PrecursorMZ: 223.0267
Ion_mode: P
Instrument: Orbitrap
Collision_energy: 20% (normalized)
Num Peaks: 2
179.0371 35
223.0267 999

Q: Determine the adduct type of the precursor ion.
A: [M+H]+
Q: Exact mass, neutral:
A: 222.0196
Q: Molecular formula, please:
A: C10H7ClN2O2
Q: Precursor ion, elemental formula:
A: C10H8ClN2O2+
Q: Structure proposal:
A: O=C(O)c1cncn1-c1ccccc1Cl
